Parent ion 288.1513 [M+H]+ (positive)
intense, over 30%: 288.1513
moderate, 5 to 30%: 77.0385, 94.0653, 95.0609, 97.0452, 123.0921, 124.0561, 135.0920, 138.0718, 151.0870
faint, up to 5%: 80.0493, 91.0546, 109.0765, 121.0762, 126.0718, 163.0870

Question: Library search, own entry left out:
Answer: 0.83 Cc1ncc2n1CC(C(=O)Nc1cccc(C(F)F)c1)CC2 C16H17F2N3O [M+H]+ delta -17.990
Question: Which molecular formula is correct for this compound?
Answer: C16H18FN3O
Question: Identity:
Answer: N-(2-fluoro-5-methylphenyl)-3-methyl-5H,6H,7H,8H-imidazo[1,5-a]pyridine-6-carboxamide
Question: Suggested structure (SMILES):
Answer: Cc1ccc(F)c(NC(=O)C2CCc3cnc(C)n3C2)c1
Question: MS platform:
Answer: Bruker timsTOF Pro 2
Question: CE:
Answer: stepped 20/40/60 eV
Question: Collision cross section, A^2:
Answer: 170.3
